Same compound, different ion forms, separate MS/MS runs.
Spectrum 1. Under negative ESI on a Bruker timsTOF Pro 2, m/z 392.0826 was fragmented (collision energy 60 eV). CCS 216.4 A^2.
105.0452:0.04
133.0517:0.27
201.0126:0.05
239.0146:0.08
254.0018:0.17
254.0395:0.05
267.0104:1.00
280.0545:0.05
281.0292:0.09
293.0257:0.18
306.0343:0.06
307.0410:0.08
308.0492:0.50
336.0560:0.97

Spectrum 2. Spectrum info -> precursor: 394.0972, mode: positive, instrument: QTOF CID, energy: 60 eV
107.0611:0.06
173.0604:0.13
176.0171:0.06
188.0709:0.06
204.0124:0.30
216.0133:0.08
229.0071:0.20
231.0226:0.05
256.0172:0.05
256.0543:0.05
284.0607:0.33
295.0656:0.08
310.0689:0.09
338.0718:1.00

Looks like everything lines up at 393.0899 from 392.0826 as [M-H]-, 393.0899 from 394.0972 as [M+H]+ neutral.
{"formula": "C19H15N5O3S", "fragments": "from the [M+H]+ precursor, 338.0718 C16H12N5O2S+; 231.0226 C11H7N2O2S+; 229.0071 C11H5N2O2S+", "smiles": "O=c1[nH]c(-c2nnc(C3CC3)[nH]2)nc2cc(-c3ccc4c(c3)OCCO4)sc12"}
